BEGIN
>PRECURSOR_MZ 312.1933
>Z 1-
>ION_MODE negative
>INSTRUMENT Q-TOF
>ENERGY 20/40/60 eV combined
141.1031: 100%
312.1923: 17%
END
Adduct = [M-H]-
Formula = C15H27N3O4
Smiles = COCC(NC(=O)N1CCCC(CC(N)=O)C1)C1CCCO1
